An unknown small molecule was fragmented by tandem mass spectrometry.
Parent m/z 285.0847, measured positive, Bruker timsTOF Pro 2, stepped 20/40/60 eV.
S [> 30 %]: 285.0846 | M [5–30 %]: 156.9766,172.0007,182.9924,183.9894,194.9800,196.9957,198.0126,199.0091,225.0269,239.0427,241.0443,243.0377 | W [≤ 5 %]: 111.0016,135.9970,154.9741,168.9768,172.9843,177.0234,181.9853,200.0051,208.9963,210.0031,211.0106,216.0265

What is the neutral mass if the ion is [M+H]+? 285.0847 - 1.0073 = 284.0774 Da.
formula_candidates=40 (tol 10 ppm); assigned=C11H16N4OS2; error=+3.1 ppm; rdbe=6
Main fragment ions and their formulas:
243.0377 C8H11N4OS2+, loss of propene (C3H6)
239.0427 C9H11N4S2+, loss of C2H6O
225.0269 C8H9N4S2+, loss of C3H8O
211.0106 C7H7N4S2+, loss of C4H10O
208.9963 C7H5N4S2+, loss of C4H12O
196.9957 C6H5N4S2+, loss of C5H12O
194.9800 C6H3N4S2+, loss of C5H14O
Annotated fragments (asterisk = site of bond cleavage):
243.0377 *N(CCO)c1ncnc2nc(SC)sc12
239.0427 *N(CCC)c1ncnc2nc(SC)sc12
196.9957 *N(*)c1ncnc2nc(SC)sc12
194.9800 *N(*)c1ncnc2nc(SC)sc12
Formula C11H16N4OS2 - structure OCCN(CCC)c1ncnc2nc(SC)sc12.
